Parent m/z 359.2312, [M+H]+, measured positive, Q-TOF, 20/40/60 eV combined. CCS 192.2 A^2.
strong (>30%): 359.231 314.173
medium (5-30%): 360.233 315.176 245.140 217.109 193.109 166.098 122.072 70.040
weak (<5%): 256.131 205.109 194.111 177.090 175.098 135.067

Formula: C17H26N8O
Smiles: CN(C)CC1CC(O)CN1c1cc(NCC2(n3nccn3)CC2)ncn1
